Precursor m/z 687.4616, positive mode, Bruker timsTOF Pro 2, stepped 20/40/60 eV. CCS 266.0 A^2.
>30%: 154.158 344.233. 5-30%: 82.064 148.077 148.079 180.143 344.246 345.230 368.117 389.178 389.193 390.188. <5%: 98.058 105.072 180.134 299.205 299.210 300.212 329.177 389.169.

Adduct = [2M+H]+
Neutral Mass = 343.2260
Precursor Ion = C40H59N6O4+
Fragments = 344.233 C20H30N3O2+; 299.210 C19H27N2O+; 154.158 C10H20N+; 148.077 C9H10NO+; 98.058 C5H8NO+; 82.064 C5H8N+
Formula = C20H29N3O2
Rdbe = 8
Groups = amide, urea, benzene ring, piperidine
Smiles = NC(=O)Cc1ccc(CNC(=O)N2CCCC(C3CCCC3)C2)cc1
